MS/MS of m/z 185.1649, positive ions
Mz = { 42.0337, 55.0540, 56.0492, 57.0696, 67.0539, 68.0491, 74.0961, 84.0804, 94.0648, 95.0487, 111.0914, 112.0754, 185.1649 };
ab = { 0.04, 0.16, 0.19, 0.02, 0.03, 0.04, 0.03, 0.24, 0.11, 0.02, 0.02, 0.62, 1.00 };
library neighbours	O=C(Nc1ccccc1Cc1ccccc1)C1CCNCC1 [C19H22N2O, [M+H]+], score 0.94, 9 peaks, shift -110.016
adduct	[M+H]+
candidate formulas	C10H20N2O (+0.3 ppm)
formula	C10H20N2O
name	N-(Sec-butyl)piperidine-4-carboxamide
smiles	CCC(C)NC(=O)C1CCNCC1
instrument	Orbitrap ID-X
collision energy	merged NCE 15/20/30/60
